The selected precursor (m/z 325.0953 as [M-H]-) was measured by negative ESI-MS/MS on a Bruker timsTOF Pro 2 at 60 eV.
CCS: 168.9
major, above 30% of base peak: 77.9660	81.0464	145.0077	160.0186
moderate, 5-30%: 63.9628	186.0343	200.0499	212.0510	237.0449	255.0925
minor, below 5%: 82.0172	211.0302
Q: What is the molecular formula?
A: C11H17F3N4O2S
Q: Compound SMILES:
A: Cn1cnc(S(=O)(=O)NC2CCN(CC(F)(F)F)CC2)c1
Q: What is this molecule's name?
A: 1-methyl-N-[1-(2,2,2-trifluoroethyl)piperidin-4-yl]-1H-imidazole-4-sulfonamide
